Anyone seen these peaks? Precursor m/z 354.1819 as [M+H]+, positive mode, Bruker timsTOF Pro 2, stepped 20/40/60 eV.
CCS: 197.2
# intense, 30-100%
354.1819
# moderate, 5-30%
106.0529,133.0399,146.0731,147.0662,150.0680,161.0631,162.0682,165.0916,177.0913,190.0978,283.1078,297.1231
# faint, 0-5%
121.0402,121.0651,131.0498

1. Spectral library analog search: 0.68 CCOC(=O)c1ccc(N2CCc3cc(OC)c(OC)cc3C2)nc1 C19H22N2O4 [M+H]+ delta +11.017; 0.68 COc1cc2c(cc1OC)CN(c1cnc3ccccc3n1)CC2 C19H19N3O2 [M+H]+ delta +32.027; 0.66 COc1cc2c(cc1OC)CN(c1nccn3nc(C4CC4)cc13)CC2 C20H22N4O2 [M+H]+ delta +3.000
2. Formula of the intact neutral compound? C20H23N3O3
3. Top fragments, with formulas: 190.0978 C10H12N3O+; 177.0913 C11H13O2+; 165.0916 C10H13O2+; 146.0731 C8H8N3+; 133.0399 C7H5N2O+
4. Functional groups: amide, methoxy, benzene ring, pyridine
5. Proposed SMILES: c1(OC)cc2c(cc1OC)CCN(c1ccc(C(=O)NC3CC3)cn1)C2
